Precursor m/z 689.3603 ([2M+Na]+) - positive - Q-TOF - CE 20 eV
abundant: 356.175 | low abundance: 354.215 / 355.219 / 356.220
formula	C18H24FN3O2
precursor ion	C36H48F2N6NaO4+
fragments	356.175 C18H24FN3NaO2+
